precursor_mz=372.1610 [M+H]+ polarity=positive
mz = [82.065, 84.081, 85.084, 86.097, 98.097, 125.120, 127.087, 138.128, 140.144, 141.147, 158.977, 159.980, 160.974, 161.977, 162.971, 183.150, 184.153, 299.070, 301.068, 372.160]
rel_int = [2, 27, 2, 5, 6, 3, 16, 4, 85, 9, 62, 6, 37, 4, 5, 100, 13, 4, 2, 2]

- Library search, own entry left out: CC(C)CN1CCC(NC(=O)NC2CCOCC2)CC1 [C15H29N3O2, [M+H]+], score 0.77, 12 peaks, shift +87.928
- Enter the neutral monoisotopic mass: 371.1531
- Provide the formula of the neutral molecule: C18H27Cl2N3O
- Key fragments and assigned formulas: 183.150 C10H19N2O+; 158.977 C7H5Cl2+; 140.144 C9H18N+
- Proposed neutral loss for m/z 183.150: C8H9Cl2N
- Connectivity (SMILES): CC(C)CN1CCC(NC(=O)N(C)Cc2cccc(Cl)c2Cl)CC1
- Which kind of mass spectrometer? Bruker timsTOF Pro 2
- Which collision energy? 40 eV
- CCS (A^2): 186.5
